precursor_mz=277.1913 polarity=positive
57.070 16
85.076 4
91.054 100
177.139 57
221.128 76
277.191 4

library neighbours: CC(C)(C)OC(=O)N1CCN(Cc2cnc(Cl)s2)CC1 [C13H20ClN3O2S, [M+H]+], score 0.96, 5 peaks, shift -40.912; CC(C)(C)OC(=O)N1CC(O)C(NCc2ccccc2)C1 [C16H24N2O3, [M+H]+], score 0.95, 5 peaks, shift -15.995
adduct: [M+H]+
formula: C16H24N2O2
diagnostic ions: 91.054 = benzyl/tropylium, 57.070 = butyl cation
smiles: CC(C)(C)OC(=O)N1CCN(Cc2ccccc2)CC1
instrument: Orbitrap ID-X
collision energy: NCE 15/20/60 merged
